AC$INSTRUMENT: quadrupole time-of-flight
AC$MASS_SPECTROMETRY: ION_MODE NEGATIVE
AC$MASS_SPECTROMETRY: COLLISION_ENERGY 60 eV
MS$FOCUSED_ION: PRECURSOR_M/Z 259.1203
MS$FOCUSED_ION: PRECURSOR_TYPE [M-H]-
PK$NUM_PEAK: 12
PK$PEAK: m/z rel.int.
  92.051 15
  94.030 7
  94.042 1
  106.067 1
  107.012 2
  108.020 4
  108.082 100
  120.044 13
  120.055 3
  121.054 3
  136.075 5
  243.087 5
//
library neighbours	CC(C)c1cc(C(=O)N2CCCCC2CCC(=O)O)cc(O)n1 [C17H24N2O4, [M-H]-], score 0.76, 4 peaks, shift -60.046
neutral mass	260.1273
formula	C13H16N4O2
precursor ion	C13H15N4O2-
smiles	CC(C)c1cc(C(=O)Nc2ccnn2C)cc(=O)[nH]1
